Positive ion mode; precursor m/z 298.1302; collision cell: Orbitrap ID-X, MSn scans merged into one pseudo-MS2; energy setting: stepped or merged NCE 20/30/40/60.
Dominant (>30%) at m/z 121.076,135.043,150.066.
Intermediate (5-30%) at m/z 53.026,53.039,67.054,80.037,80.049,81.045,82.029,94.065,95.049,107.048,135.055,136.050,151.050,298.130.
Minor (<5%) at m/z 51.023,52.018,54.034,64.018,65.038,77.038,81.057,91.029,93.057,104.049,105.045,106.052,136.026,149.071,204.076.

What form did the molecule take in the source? [M+H]+. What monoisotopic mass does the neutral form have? 297.1226. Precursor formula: C15H16N5O2+. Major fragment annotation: 150.066 C7H8N3O+; 135.043 C6H5N3O+; 121.076 C7H9N2+; 94.065 C6H8N+; 80.037 C4H4N2+. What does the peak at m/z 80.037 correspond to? C4H4N2+. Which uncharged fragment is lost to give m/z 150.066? C8H8N2O. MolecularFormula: C15H15N5O2. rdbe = 11. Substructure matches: methoxy, pyridine, pyrazole. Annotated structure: COc1ccc(-c2noc(C3CCc4[nH]ncc4C3)n2)cn1.
